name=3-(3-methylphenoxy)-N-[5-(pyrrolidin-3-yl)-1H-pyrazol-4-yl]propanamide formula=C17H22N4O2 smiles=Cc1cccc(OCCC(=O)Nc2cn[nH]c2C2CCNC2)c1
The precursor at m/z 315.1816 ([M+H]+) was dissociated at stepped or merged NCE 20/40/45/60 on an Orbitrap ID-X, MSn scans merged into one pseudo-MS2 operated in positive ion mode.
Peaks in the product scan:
>30%: [124.087, 153.113, 315.181]
5-30%: [65.039, 80.049, 82.052, 91.054, 97.076, 109.065, 121.065, 136.087, 207.124]
